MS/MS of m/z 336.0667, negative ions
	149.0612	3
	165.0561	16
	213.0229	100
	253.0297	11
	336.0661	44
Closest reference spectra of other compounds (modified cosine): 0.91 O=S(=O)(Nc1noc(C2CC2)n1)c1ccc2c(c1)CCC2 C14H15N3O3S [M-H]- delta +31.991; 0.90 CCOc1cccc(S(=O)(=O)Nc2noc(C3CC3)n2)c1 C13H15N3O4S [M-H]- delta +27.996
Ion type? [M-H]-
Calc. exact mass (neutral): 337.0732
What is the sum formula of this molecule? C14H15N3O5S
Inferred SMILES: c1cc(S(=O)(=O)Nc2noc(C3CC3)n2)ccc1C(=O)OCC
MS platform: Bruker timsTOF Pro 2
Energy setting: 20 eV
Collision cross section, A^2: 182.5
